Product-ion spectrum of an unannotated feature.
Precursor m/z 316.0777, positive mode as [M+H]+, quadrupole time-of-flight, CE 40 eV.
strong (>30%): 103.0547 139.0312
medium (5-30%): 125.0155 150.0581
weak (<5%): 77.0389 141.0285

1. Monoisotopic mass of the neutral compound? 315.0696
2. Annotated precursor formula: C14H19ClNO3S+
3. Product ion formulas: 150.0581 C5H12NO2S+; 139.0312 C8H8Cl+; 125.0155 C7H6Cl+; 103.0547 C8H7+; 77.0389 C6H5+
4. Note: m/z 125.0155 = C7H6Cl+
5. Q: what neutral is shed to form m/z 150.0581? C9H7ClO
6. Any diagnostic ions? 125.0155 = chlorobenzyl, 77.0389 = phenyl
7. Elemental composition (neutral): C14H18ClNO3S
8. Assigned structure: CC1C(NC(=O)CCc2ccccc2Cl)CCS1(=O)=O
